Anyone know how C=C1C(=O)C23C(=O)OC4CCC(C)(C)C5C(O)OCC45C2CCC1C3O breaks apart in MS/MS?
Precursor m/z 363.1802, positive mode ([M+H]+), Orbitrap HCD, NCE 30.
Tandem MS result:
{"mzs": [95.085, 109.101, 121.101, 123.116, 151.039, 161.132, 177.055, 253.158, 281.154, 299.164, 327.160, 363.180],
 "intensities": [296, 245, 188, 246, 419, 322, 346, 361, 999, 800, 201, 323],
 "ion": ["C7H11+", "C8H13+", "C9H13+", "C9H15+", "C8H7O3+", "C12H17+", "C10H9O3+", "C18H21O+", "C19H21O2+", "C19H23O3+", "C20H23O4+", "C20H27O6+"]}
